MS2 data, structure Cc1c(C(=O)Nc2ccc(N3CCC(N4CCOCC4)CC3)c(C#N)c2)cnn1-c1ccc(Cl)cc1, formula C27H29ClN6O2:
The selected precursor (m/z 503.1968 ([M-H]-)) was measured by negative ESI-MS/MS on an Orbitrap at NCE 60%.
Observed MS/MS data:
64.0188 41
126.0112 100
150.0112 16
157.0638 15
164.0270 10
191.0374 97
